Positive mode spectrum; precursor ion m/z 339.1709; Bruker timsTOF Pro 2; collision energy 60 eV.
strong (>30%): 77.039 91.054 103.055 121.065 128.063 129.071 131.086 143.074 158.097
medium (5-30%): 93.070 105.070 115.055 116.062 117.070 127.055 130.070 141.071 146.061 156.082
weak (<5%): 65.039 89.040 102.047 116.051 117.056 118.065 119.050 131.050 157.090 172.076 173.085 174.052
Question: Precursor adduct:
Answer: [M+H]+
Question: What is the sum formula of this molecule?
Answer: C20H22N2O3
Question: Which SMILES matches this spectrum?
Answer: CC(NC(=O)N1CCC2(C1)OCc1ccccc12)c1cccc(O)c1
